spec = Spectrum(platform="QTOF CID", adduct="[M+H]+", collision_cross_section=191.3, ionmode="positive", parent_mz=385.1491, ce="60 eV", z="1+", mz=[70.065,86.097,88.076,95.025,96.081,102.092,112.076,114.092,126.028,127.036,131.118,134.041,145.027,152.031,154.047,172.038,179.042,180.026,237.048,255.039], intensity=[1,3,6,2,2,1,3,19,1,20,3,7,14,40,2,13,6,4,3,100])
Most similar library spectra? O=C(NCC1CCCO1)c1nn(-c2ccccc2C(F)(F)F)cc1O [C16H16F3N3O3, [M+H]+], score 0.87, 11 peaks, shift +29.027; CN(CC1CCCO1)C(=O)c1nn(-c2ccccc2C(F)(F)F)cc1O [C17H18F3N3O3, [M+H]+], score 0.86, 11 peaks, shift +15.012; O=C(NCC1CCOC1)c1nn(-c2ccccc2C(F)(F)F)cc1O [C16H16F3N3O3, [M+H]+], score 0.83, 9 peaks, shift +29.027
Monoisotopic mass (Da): 384.1409
Composition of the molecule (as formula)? C17H19F3N4O3
Give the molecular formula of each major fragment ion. 255.039 C11H6F3N2O2+; 179.042 C9H5F2N2+; 145.027 C7H4F3+; 127.036 C7H5F2+; 114.092 C6H12NO+
Structure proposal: CN1CCOC(CNC(=O)c2nn(-c3ccccc3C(F)(F)F)cc2O)C1
